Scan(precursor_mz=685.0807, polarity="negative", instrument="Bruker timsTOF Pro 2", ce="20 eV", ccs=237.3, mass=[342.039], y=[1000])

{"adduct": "[2M-H]-", "formula": "C13H14FN3O3S2", "precursor_ion": "C26H27F2N6O6S4-"}
